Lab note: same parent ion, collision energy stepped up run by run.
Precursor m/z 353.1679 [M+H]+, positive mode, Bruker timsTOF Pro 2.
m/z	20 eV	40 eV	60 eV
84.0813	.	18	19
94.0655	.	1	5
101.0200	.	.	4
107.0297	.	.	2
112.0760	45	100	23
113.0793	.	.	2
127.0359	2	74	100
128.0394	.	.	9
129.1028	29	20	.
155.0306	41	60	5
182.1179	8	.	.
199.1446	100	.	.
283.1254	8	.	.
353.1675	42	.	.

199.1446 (C10H19N2O2+) dominates at low energy and 127.0359 (C7H5F2+) at high energy.
What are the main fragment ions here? 199.1446 C10H19N2O2+; 155.0306 C8H5F2O+; 129.1028 C6H13N2O+; 127.0359 C7H5F2+; 112.0760 C6H10NO+; 84.0813 C5H10N+
Based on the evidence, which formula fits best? C18H22F2N2O3
What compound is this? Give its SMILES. CCCC(=O)N1CCC(C(=O)NC2COc3cc(F)cc(F)c32)CC1
